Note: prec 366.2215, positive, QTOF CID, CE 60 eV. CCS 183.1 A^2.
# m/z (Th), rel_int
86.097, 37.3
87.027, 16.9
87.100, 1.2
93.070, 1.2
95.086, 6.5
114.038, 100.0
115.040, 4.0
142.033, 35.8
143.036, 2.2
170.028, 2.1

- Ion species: [M+H]+
- Mass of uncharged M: 365.2137
- Which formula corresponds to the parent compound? C19H31N3O2S
- Formula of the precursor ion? C19H32N3O2S+
- Write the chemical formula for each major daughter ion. 142.033 C6H8NOS+, 114.038 C5H8NS+, 95.086 C7H11+, 86.097 C5H12N+
- Can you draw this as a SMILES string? Cc1sc(=O)n(CC(=O)NCC2(N3CCCCC3)CCCCC2)c1C
